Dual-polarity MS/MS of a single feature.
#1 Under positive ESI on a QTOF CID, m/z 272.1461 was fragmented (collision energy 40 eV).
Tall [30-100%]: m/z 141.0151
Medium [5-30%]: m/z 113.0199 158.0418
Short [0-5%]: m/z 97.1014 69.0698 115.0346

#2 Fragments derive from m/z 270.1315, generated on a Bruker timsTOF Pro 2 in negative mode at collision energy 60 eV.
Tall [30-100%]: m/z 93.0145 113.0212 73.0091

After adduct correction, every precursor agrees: 271.1388 from 272.1461 as [M+H]+; 271.1388 from 270.1315 as [M-H]-.
Q: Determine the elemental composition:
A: C14H19F2NO2
Q: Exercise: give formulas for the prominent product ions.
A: from the [M-H]- precursor, 113.0212 C6H3F2-; 93.0145 C6H2F-
Q: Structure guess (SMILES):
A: CC(C)(C)C(CCO)NC(=O)c1ccc(F)c(F)c1
